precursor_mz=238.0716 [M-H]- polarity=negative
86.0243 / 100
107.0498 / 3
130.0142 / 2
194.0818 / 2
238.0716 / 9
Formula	C11H13NO5
Rdbe	6
Groups	carboxylic acid, primary amine, benzene ring
Smiles	NC(C(=O)O)C(OCc1ccccc1)C(=O)O
Name	Dl-tboa
Instrument	Orbitrap ID-X
Collision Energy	NCE 20
